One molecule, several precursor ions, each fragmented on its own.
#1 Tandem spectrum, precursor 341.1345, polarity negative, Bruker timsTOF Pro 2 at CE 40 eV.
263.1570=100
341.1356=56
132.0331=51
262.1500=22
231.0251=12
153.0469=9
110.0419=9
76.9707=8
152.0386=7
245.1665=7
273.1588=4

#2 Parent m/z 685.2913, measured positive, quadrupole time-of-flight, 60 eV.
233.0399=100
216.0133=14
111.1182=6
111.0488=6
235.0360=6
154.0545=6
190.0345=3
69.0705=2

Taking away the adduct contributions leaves 342.1418 from 341.1345 as [M-H]-; 342.1420 from 685.2913 as [2M+H]+.
FORMULA	C16H23FN2O3S
FRAGMENTS	from the [2M+H]+ precursor, 111.1182 C8H15+
SMILES	CC1(NC(=O)c2ccc(F)c(NS(C)(=O)=O)c2)CCCCCC1
